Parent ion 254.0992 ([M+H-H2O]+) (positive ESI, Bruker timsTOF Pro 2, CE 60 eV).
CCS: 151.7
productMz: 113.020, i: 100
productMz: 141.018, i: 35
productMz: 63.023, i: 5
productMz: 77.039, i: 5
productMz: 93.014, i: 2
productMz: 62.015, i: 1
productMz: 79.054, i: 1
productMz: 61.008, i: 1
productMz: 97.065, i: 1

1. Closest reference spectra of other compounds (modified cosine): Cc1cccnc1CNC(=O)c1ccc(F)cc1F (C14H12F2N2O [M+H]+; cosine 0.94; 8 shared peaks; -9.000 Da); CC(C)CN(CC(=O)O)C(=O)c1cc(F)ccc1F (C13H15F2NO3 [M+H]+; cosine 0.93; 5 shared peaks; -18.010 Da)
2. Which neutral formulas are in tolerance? C8H21N3O3S2 (+0.2 ppm), C13H15F2NO3 (+1.8 ppm), C16H17NOS (-2.2 ppm), C8H18FN3O4S (+8.4 ppm); 22 CHNOPSFCl formulas within 10 ppm
3. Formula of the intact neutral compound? C13H15F2NO3
4. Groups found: amide, alcohol, benzene ring, aryl fluoride
5. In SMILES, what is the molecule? O=C(NCC1(O)CCOCC1)c1cc(F)ccc1F
